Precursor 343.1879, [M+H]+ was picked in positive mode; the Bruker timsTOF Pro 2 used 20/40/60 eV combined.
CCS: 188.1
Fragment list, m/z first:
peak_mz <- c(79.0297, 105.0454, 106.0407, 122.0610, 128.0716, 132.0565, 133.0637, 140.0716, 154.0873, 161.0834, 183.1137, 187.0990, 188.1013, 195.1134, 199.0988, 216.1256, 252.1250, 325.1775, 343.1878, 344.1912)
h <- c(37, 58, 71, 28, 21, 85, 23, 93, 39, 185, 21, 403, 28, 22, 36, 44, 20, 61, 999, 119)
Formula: C17H22N6O2
Smiles: C(#N)c1cc(N2CC(N3CC(C(=O)N(C)C)CC3=O)C2)nc(CC)n1
